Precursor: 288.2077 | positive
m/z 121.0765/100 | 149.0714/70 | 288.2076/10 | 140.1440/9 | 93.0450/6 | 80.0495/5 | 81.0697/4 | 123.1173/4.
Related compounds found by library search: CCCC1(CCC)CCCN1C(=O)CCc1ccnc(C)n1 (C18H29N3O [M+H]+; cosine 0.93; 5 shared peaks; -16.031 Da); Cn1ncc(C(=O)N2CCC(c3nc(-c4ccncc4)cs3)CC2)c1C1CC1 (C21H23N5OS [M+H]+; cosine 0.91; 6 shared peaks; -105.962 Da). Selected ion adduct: [M+H]+. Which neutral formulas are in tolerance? C17H25N3O (+2.3 ppm), C15H30NO2P (-3.5 ppm), C7H23F2N9O (+3.7 ppm), C16H30ClNO (-4.1 ppm), C14H29N3OS (-9.4 ppm); 8 CHNOPSFCl formulas within 10 ppm. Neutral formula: C17H25N3O. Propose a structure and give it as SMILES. Cc1nccc(CCC(=O)N2CC3(CCC3)C2C(C)C)n1. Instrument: Bruker timsTOF Pro 2. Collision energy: 20/40/60 eV combined. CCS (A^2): 174.0.
